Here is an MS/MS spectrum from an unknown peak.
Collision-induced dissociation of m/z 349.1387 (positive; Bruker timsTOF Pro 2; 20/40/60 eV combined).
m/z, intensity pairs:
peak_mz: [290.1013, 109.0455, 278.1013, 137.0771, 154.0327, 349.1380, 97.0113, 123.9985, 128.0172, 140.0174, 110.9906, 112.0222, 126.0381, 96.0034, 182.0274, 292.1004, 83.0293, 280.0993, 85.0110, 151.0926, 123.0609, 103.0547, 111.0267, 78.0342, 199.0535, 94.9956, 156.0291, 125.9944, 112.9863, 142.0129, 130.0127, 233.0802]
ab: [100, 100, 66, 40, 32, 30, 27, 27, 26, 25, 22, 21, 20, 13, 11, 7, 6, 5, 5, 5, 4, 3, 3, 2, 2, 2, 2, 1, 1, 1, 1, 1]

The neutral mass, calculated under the [M+H]+ assumption, is 349.1387 - 1.0073 = 348.1314 Da.
formula_candidates=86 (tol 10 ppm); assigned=C18H21FN2O2S; error=+1.9 ppm; rdbe=9
Explained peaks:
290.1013 C16H17FNOS+, loss of C2H5NO
278.1013 C15H17FNOS+, loss of C3H5NO
182.0274 C8H8NO2S+, loss of C10H14FN
151.0926 C10H12F+, loss of C8H10N2O2S
137.0771 C9H10F+, loss of C9H12N2O2S
109.0455 C7H6F+, loss of C11H16N2O2S; fluorobenzyl
85.0110 C4H5S+, loss of C14H17FN2O2
Substructure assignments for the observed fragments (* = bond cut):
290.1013 *Cc1ccc(C(=O)NCC(C)(C)c2ccc(F)cc2)s1
278.1013 *c1ccc(C(=O)NCC(C)(C)c2ccc(F)cc2)s1
182.0274 *C(=O)c1ccc(CNC(C)=O)s1
151.0926 *CC(C)(C)c1ccc(F)cc1
Structure: CC(=O)NCc1ccc(C(=O)NCC(C)(C)c2ccc(F)cc2)s1 (C18H21FN2O2S).
